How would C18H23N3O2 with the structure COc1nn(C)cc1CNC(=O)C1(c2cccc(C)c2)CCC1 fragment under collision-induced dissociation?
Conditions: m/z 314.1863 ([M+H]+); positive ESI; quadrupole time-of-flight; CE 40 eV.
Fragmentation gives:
97.0765 Th / 2.5 (C5H9N2+); 98.0481 Th / 5.1 (C4H6N2O+); 113.0712 Th / 41.0 (C5H9N2O+); 117.0707 Th / 4.4 (C9H9+); 125.0714 Th / 100.0 (C6H9N2O+); 145.1017 Th / 9.8 (C11H13+)
CCS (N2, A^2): 178.3
